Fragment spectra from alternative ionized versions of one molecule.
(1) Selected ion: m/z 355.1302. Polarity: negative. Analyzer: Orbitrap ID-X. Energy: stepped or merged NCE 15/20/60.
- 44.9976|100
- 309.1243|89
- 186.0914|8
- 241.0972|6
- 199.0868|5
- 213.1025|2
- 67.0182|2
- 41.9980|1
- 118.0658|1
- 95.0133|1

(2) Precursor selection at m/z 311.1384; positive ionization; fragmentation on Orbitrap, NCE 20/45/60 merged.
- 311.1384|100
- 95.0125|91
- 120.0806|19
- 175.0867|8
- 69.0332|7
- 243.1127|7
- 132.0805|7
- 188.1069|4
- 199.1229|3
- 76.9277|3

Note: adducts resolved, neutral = 310.1320 from 355.1302 as [M+HCOO]-, 310.1311 from 311.1384 as [M+H]+.
Formula	C18H18N2O3
Fragments	from the [M+H]+ precursor, 243.1127 C14H15N2O2+, 175.0867 C10H11N2O+, 120.0806 C8H10N+, 95.0125 C5H3O2+, 69.0332 C4H5O+
Smiles	O=C(Nc1ccc2c(c1)CN(C(=O)c1ccco1)CC2)C1CC1
